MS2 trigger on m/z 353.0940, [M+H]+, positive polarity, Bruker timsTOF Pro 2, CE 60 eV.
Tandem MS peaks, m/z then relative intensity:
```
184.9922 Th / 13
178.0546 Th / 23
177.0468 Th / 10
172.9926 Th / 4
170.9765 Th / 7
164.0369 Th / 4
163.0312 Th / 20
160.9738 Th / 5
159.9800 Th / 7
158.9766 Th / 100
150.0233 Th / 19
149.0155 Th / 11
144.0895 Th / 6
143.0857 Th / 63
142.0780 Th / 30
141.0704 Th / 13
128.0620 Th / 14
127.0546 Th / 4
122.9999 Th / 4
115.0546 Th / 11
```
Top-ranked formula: C16H18Cl2N4O. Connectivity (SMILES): O=C(CCn1cncn1)N1CCC(c2c(Cl)cccc2Cl)CC1.
